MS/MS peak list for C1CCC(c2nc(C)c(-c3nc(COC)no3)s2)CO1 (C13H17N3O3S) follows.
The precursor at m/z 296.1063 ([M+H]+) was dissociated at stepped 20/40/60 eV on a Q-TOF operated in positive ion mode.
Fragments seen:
≤ 5 % at m/z 83.025 [C3H3N2O+]; 111.027; 126.002; 138.036 [C7H8NS+]; 139.016; 152.020; 152.054 [C8H10NS+]; 164.054 [C9H10NS+]; 192.049; 194.039 [C8H8N3OS+]; 248.086 [C12H14N3OS+]; 252.081 [C11H14N3O2S+].
5–30 % at m/z 112.023 [C5H6NS+]; 140.017 [C6H6NOS+]; 166.040; 182.064 [C9H12NOS+]; 196.055 [C8H10N3OS+].
> 30 % at m/z 210.060; 266.097 [C12H16N3O2S+]; 296.107 [C13H18N3O3S+].
Collision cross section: 170.6
